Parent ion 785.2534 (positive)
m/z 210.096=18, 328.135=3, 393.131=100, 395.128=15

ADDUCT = [2M+H]+
FORMULA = C19H24N2O3S2
PRECURSOR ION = C38H49N4O6S4+
FRAGMENTS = 210.096 C11H16NOS+
NAME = N-methyl-N-[1-(4-sulfamoylphenyl)ethyl]-4H,5H,6H,7H,8H-cyclohepta[b]thiophene-2-carboxamide
SMILES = CC(c1ccc(S(N)(=O)=O)cc1)N(C)C(=O)c1cc2c(s1)CCCCC2
INSTRUMENT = Bruker timsTOF Pro 2
COLLISION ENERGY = 40 eV
CCS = 266.0
